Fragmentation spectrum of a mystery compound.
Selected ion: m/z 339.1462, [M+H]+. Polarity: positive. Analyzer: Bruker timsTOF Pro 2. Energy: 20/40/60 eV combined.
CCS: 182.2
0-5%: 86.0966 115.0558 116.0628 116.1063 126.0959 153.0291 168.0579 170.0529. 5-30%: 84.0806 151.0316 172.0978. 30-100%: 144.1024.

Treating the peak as [M+H]+ leaves a neutral of 339.1462 - 1.0073 = 338.1389 Da.
Elemental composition C17H23ClN2O3 (-2.4 ppm, RDBE 7), picked from 51 formulas within 10 ppm.
Peak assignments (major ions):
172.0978 C8H14NO3+, loss of C9H10ClN
168.0579 C9H11ClN+, loss of C8H13NO3
151.0316 C9H8Cl+, loss of C8H16N2O3
144.1024 C7H14NO2+, loss of C10H10ClNO
116.0628 C9H8+, loss of C8H16ClN2O3
115.0558 C9H7+, loss of C8H17ClN2O3
84.0806 C5H10N+, loss of C12H14ClNO3
So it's COCC(=O)NC(C(=O)NC1CC1c1cccc(Cl)c1)C(C)C, which fits C17H23ClN2O3.
